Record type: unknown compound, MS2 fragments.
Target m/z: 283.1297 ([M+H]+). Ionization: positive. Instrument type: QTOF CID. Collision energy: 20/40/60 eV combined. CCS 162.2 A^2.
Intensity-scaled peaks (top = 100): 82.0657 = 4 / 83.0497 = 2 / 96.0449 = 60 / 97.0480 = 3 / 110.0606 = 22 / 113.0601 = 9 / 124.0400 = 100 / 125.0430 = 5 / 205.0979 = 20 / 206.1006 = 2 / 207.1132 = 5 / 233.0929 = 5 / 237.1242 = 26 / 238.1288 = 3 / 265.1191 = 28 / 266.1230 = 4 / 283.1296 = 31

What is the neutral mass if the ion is [M+H]+? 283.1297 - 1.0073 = 282.1224 Da.
25 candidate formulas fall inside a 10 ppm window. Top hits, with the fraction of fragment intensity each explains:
C13H18N2O5 +3.0 ppm, 93%
C11H15FN6O2 -5.8 ppm, 75%
C12H19N4O2P -7.6 ppm, 75%
C13H19ClN4O -8.2 ppm, 70%
Note: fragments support C13H18N2O5 best. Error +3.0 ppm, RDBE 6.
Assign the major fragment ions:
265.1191 C13H17N2O4+, loss of water (H2O)
237.1242 C12H17N2O3+, loss of formic acid (or H2O + CO) (CH2O2)
205.0979 C11H13N2O2+, loss of C2H6O3
124.0400 C6H6NO2+, loss of C7H13NO3
113.0601 C6H9O2+, loss of C7H10N2O3
110.0606 C6H8NO+, loss of C7H11NO4
96.0449 C5H6NO+, loss of C8H13NO4
Fragment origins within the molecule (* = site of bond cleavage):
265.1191 *C(=O)C1(COC)CCN(C(=O)c2ocnc2CC)C1
237.1242 *C1(COC)CCN(C(=O)c2ocnc2CC)C1
205.0979 *CC1(*)CCN(C(=O)c2ocnc2CC)C1
124.0400 *C(=O)c1ocnc1CC
Which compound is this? 1-(4-ethyl-1,3-oxazole-5-carbonyl)-3-(methoxymethyl)pyrrolidine-3-carboxylic acid, C13H18N2O5, SMILES COCC1(C(=O)O)CCN(C(=O)c2ocnc2CC)C1.
